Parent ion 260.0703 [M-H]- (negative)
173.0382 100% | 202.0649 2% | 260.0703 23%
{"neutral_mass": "261.0783", "formula": "C9H15N3O4S", "smiles": "Cc1nn(C)c(C)c1S(=O)(=O)N(C)CC(=O)O", "instrument": "Orbitrap ID-X", "collision_energy": "NCE 20%"}
